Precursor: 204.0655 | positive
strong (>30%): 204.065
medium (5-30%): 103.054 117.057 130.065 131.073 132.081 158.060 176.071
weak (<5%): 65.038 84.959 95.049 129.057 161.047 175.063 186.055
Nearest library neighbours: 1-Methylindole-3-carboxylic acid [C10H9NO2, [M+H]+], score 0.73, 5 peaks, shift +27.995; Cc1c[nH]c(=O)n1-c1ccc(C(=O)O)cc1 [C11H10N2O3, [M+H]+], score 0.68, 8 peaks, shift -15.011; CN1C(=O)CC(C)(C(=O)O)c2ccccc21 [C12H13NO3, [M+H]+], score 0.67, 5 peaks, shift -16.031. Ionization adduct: [M+H]+. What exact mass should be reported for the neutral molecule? 203.0582. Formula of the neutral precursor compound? C11H9NO3. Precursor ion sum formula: C11H10NO3+. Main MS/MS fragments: 176.071 C10H10NO2+, 158.060 C10H8NO+, 131.073 C9H9N+, 130.065 C9H8N+, 117.057 C8H7N+. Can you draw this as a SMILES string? Cc1nc(-c2ccco2)ccc1C(=O)O. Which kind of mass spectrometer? Orbitrap ID-X. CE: NCE 20/45/60 merged.
